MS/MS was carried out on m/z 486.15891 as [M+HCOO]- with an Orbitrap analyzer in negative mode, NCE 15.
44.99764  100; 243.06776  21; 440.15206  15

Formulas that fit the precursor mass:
C22H21F2N5O3 (-1.2 ppm), C25H20FN5O2 (+1.4 ppm), C12H27F3N5O7P (+1.6 ppm); 99 CHNOPSFCl formulas within 5 ppm
Assigned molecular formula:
C25H20FN5O2
What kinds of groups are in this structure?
amide, benzene ring, pyrazole, pyrimidine, aryl fluoride
Give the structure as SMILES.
c1cc(F)ccc1Cn1cnc2c(cnn2CCNC(=O)c2cccc3ccccc23)c1=O
